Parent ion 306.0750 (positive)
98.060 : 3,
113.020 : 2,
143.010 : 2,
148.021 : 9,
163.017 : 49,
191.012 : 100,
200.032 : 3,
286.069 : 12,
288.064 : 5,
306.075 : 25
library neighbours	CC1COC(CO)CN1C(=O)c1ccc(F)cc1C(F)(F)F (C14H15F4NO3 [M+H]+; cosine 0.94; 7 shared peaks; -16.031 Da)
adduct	[M+H]+
formula	C13H11F4NO3
fragments	286.069 C13H11F3NO3+, 191.012 C8H3F4O+, 163.017 C7H3F4+
neutral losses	FH (hydrogen fluoride) to 286.069
smiles	O=C(O)C1CCN(C(=O)c2ccc(F)cc2C(F)(F)F)C1
instrument	Bruker timsTOF Pro 2
collision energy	stepped 20/40/60 eV
ccs	156.1
